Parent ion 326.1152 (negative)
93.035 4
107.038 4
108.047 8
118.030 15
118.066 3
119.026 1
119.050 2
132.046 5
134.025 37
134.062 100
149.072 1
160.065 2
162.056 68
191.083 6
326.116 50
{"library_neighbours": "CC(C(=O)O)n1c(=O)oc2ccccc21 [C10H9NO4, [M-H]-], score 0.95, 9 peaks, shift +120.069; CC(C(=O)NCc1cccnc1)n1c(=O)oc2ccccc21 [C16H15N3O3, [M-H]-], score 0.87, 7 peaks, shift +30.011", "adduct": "[M-H]-", "formula": "C17H17N3O4", "fragments": "162.056 C9H8NO2-, 134.062 C8H8NO-, 134.025 C7H4NO2-", "smiles": "COc1ccc(CNC(=O)C(C)n2c(=O)oc3ccccc32)cn1", "instrument": "Bruker timsTOF Pro 2", "collision_energy": "20/40/60 eV combined", "ccs": "179.0"}
